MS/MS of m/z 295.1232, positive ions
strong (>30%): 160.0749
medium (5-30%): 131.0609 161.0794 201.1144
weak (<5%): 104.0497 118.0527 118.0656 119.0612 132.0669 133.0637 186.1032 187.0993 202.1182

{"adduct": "[M+H]+", "formula": "C13H18N4O2S", "fragments": "201.1144 C11H13N4+, 187.0993 C10H11N4+, 186.1032 C11H12N3+", "rdbe": "7", "smiles": "CCS(=O)(=O)Nc1ccccc1-c1nncn1C(C)C", "name": "N-{2-[4-(propan-2-yl)-4H-1,2,4-triazol-3-yl]phenyl}ethane-1-sulfonamide", "instrument": "Bruker timsTOF Pro 2", "collision_energy": "40 eV", "ccs": "162.1"}
